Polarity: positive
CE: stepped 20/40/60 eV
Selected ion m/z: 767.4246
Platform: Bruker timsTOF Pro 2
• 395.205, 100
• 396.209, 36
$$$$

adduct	[2M+Na]+
neutral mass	372.2161
formula	C20H28N4O3
precursor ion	C40H56N8NaO6+
